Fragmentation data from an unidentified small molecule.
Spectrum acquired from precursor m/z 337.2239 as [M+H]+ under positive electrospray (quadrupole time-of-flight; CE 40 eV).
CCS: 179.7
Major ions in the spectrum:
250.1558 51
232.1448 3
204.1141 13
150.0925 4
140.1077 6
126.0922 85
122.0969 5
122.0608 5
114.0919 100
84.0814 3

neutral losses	C4H9NO (morpholine) to 250.1558
diagnostic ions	84.0814 = tetrahydropyridinium (piperidine type)
formula	C17H28N4O3
groups	alcohol; tertiary amine; piperidine; morpholine
smiles	OC1(Cc2nc(C3CC3)no2)CCCN(CCN2CCOCC2)C1
